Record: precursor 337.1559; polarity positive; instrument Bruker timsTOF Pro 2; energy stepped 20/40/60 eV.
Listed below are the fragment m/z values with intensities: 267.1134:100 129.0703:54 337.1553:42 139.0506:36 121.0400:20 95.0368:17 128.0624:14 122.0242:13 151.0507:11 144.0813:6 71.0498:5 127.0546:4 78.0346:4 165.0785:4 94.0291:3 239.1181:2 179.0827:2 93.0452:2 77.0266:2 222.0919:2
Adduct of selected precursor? [M+H]+. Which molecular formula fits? C20H20N2O3. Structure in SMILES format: O=C(NC1C2Cc3ccccc3C21)c1ccnc(OC2CCOC2)c1.
